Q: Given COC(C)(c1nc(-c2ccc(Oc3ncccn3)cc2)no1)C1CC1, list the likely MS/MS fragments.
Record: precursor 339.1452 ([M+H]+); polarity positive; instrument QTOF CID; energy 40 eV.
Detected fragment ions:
99.081 | 0.06; 129.046 | 0.02; 155.061 | 0.53; 170.072 | 0.07; 171.056 | 0.04; 198.067 | 1.00; 213.078 | 0.03; 214.062 | 0.06; 241.073 | 0.04; 293.105 | 0.12; 339.146 | 0.06
